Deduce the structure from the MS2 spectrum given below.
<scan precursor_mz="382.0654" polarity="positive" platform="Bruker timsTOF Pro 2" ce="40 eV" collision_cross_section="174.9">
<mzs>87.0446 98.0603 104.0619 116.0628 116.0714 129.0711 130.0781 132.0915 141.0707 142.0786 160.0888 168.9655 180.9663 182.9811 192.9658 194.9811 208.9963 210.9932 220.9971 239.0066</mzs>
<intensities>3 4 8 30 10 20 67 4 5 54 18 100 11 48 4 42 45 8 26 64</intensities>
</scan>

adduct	[M+H]+
formula	C17H20BrNO4
name	1-[4-(3-bromophenyl)oxane-4-carbonyl]pyrrolidine-3-carboxylic acid
smiles	O=C(O)C1CCN(C(=O)C2(c3cccc(Br)c3)CCOCC2)C1
